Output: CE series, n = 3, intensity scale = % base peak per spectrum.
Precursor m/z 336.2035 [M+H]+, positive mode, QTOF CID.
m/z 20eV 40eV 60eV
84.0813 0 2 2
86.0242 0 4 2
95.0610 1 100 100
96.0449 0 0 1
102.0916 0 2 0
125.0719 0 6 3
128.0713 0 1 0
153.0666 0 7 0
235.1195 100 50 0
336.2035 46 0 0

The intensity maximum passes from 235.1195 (C11H15N4O2+) at low energy to 95.0610 (C5H7N2+) at high energy.
{"fragments": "235.1195 C11H15N4O2+; 95.0610 C5H7N2+", "formula": "C16H25N5O3", "smiles": "CC1CC(O)CN1C(=O)NC1CCCN(Cc2nccn2C)C1=O"}
